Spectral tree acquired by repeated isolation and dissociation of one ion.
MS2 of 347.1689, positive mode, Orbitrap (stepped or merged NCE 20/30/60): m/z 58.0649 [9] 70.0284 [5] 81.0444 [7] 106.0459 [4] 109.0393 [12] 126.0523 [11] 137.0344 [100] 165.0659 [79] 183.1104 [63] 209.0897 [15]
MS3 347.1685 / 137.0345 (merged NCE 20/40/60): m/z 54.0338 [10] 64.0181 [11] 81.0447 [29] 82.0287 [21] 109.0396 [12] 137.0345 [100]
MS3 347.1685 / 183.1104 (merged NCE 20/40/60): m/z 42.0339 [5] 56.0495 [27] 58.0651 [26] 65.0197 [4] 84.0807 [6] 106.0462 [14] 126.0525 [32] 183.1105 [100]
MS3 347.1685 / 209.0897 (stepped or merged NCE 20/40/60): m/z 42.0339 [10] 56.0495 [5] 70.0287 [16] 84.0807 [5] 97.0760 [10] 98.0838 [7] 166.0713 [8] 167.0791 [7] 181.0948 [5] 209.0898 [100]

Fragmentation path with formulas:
C15H22F3N4O2+, minus C9H17F3N2 gives C6H5N2O2+
C15H22F3N4O2+, minus C8H8N2O2 gives C7H14F3N2+
C15H22F3N4O2+, minus C7H10N2O gives C8H12F3N2O+
Question: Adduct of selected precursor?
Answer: [M+H]+
Question: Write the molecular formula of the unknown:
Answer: C15H21F3N4O2
Question: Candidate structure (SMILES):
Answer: CCOc1ncccc1NC(=O)N1CCN(CC(F)(F)F)C(C)C1
